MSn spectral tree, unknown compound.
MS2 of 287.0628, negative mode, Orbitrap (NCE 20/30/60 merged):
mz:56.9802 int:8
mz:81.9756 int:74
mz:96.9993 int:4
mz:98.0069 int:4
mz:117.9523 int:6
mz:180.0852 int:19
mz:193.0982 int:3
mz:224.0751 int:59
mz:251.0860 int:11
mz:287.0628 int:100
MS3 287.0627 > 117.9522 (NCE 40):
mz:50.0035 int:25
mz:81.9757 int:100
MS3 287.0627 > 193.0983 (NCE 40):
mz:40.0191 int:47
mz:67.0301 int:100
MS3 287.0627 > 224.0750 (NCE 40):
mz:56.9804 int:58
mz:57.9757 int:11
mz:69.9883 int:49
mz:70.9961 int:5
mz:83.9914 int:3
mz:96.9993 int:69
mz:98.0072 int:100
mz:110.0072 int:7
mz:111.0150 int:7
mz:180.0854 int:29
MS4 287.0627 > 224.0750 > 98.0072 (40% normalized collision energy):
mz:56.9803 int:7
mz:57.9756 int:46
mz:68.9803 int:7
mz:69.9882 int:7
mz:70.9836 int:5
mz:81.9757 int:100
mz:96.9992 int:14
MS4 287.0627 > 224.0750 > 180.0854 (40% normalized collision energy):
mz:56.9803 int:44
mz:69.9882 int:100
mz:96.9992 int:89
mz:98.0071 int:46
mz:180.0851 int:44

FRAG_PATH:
C12H16ClN2O2S- -(C9H15NO2)-> C3HClNS-
C12H16ClN2O2S- -(CH2ClN)-> C11H14NO2S- -(C7H10O2)-> C4H4NS-
C12H16ClN2O2S- -(CH2ClN)-> C11H14NO2S- -(CO2)-> C10H14NS-
{"adduct": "[M-H]-", "formula": "C12H17ClN2O2S", "smiles": "CCC1(C(=O)O)CCN(Cc2ncc(Cl)s2)CC1", "name": "1-[(5-chloro-1,3-thiazol-2-yl)methyl]-4-ethylpiperidine-4-carboxylic acid"}
